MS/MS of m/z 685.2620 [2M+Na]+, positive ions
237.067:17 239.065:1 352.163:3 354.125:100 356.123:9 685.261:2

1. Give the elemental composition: C17H21N3O2S
2. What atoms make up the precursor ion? C34H42N6NaO4S2+
3. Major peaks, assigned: 354.125 C17H21N3NaO2S+
4. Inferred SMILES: C1CC(C)CCN1C(=O)CSc1nnc(-c2ccccc2C)o1
5. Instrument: Bruker timsTOF Pro 2
6. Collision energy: 20/40/60 eV combined
7. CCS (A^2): 257.6
